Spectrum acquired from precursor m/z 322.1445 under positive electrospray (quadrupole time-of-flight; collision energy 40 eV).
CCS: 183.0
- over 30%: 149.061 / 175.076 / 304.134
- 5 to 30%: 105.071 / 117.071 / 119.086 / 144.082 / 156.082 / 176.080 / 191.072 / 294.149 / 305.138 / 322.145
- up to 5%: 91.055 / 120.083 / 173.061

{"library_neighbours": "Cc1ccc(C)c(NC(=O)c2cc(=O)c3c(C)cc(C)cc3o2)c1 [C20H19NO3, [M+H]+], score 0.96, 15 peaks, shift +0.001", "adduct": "[M+H]+", "formula": "C20H19NO3", "precursor_ion": "C20H20NO3+", "fragments": "304.134 C20H18NO2+, 294.149 C19H20NO2+, 175.076 C11H11O2+, 117.071 C9H9+, 105.071 C8H9+", "neutral_losses": "H2O (water) to 304.134, CO (carbon monoxide) to 294.149", "rdbe": "12", "smiles": "Cc1cc(C)c2c(=O)cc(C(=O)Nc3c(C)cccc3C)oc2c1"}
